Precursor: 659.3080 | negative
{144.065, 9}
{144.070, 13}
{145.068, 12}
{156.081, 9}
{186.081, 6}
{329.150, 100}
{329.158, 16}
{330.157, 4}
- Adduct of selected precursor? [2M-H]-
- Computed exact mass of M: 330.1580
- What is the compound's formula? C18H22N2O4
- Ion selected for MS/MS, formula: C36H43N4O8-
- Any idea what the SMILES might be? COC1CC(C(=O)O)N(C(=O)CCc2c[nH]c3c(C)cccc23)C1
- Instrument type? Bruker timsTOF Pro 2
- Energy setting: 40 eV
- Collision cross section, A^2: 243.9
